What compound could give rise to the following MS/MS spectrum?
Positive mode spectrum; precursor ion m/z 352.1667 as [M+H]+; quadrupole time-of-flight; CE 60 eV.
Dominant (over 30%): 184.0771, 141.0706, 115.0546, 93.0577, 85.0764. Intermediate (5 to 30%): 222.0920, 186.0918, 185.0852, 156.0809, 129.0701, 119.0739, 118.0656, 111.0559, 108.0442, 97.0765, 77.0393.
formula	C20H21N3O3
smiles	CCCc1noc(CCC(=O)Nc2ccc(Oc3ccccc3)cc2)n1
